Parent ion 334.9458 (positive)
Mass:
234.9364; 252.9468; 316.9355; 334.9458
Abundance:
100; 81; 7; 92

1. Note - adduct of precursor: [M+H]+
2. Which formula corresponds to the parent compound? C8H7IN4OS
3. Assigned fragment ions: 316.9355 C8H6IN4S+; 234.9364 C5H4IN2O+
4. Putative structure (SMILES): Cn1cc(I)c(C(=O)Nc2nccs2)n1
5. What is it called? 4-iodo-1-methyl-N-(1,3-thiazol-2-yl)-1H-pyrazole-3-carboxamide
6. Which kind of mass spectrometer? Orbitrap ID-X
7. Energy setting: 20% (normalized)
